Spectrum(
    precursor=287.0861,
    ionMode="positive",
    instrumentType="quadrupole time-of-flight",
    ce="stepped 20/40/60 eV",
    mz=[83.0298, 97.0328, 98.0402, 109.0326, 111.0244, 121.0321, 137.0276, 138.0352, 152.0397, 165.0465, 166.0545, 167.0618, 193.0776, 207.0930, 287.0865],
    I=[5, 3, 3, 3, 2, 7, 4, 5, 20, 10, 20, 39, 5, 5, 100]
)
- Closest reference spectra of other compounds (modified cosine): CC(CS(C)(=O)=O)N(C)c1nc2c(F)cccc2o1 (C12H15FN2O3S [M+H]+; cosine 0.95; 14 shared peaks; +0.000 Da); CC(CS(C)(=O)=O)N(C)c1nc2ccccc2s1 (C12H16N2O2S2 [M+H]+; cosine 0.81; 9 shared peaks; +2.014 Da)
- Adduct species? [M+H]+
- Which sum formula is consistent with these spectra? C12H15FN2O3S
- Which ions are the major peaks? 167.0618 C8H8FN2O+, 165.0465 C8H6FN2O+, 121.0321 C4H9O2S+
- Count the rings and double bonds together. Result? 6
- SMILES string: CC(CS(C)(=O)=O)N(C)c1nc2ccc(F)cc2o1
